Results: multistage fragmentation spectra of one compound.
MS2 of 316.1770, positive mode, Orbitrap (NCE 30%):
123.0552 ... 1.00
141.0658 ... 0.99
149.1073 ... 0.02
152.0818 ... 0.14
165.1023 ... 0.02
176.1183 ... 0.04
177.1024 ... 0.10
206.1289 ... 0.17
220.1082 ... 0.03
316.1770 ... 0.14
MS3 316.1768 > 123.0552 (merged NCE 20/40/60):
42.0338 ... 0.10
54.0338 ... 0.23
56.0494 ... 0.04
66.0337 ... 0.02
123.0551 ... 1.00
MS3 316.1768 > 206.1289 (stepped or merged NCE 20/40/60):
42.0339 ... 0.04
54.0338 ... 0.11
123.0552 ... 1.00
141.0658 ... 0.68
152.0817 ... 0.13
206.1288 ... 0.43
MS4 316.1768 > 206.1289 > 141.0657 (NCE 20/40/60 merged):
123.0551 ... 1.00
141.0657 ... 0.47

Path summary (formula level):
C16H22N5O2+ -(C10H15N3O)-> C6H7N2O+
C16H22N5O2+ -(C5H6N2O)-> C11H16N3O+
1. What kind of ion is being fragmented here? [M+H]+
2. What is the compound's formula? C16H21N5O2
3. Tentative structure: Cc1ccc(OCC2CCN(C(=O)c3cc(C)nn3C)C2)nn1
